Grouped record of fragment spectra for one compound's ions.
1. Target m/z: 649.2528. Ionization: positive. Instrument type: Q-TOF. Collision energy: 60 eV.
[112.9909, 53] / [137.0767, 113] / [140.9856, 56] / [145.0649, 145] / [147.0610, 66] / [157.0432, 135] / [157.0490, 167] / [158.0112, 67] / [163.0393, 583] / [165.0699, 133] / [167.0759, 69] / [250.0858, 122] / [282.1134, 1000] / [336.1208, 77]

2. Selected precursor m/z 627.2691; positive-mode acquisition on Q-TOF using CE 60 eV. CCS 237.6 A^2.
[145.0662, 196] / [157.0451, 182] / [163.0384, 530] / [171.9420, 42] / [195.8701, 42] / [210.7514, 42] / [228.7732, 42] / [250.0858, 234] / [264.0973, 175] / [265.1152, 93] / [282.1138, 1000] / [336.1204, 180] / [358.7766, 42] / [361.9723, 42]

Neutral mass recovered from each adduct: 313.1318 from 649.2528 as [2M+Na]+, 313.1309 from 627.2691 as [2M+H]+.
1. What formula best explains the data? C18H19NO4
2. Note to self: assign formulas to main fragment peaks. from the [2M+H]+ precursor, 282.1138 C17H16NO3+; 250.0858 C16H12NO2+; 163.0384 C9H7O3+
3. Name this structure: methyl 3-{[3-(1-methoxyethyl)phenyl]carbamoyl}benzoate
4. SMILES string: COC(=O)c1cccc(C(=O)Nc2cccc(C(C)OC)c2)c1
